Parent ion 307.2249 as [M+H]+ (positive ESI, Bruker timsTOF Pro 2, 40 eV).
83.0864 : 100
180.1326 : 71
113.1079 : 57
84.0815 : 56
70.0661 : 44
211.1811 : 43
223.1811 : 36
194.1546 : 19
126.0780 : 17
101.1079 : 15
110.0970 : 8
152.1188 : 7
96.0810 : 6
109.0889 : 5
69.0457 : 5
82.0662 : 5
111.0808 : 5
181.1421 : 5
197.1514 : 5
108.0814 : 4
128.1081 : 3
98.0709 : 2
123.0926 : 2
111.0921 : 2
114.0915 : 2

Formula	C15H26N6O
Fragments	113.1079 C6H13N2+; 84.0815 C5H10N+; 83.0864 C6H11+
Smiles	c1(CN2CCC(NC(=O)C3CCCCC3)CC2)nnn(C)n1
